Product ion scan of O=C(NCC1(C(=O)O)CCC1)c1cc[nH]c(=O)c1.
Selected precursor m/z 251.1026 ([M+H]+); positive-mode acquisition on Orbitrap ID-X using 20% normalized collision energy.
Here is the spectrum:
s over 30%: 251.1030	205.0974	233.0925	122.0238	139.0503
m 5 to 30%: 67.0542
w up to 5%: 177.1026	151.0505
